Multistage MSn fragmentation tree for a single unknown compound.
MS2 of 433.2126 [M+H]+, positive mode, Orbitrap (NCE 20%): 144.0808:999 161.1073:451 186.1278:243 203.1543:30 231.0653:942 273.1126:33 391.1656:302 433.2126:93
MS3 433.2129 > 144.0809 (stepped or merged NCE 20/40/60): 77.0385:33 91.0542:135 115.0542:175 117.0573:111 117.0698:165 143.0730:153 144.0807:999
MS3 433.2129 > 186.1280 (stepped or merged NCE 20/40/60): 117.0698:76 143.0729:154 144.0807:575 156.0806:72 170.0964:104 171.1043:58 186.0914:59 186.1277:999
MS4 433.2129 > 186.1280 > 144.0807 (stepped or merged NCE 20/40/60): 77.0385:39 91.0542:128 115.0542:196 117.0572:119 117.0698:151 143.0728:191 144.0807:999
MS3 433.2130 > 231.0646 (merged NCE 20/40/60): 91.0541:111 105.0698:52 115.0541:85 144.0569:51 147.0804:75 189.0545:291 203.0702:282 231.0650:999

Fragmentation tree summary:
C26H29N2O4+ -(C16H19NO4)-> C10H10N+
C26H29N2O4+ -(C13H18N2)-> C13H11O4+
{"formula": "C26H28N2O4", "smiles": "c1(OC(C)C)cc2oc(=O)cc(C)c2cc1CCC(=O)NCCc1c[nH]c2ccccc12"}
